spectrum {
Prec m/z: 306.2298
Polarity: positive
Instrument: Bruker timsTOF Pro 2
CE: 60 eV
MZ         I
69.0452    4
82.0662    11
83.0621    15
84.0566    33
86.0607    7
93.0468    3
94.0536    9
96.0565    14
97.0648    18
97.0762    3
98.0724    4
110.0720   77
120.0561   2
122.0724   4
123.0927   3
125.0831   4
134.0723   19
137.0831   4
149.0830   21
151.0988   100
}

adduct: [M+H]+
formula: C16H27N5O
smiles: Cc1nnc2n1CC(C(=O)N(C)C1CCCCCC1)N(C)C2
